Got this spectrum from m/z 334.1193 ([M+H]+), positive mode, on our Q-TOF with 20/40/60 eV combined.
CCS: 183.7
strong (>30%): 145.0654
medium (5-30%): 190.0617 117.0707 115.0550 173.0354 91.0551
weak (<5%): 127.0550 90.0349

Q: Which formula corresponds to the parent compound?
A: C19H15N3O3
Q: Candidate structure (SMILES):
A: c1cccc2c(=O)c(C(=O)NC(C)c3cc4ccccc4o3)n[nH]c12
